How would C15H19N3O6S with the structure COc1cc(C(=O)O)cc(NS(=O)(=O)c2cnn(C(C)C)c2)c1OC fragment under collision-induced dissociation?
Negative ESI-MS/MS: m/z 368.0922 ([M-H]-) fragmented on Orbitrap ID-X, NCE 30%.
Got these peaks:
mass: 136.0398, 173.0384, 180.0294, 294.0546, 309.0781, 324.1016, 353.0682, 368.0914
Rel. Int.: 3, 8, 27, 72, 100, 14, 7, 17
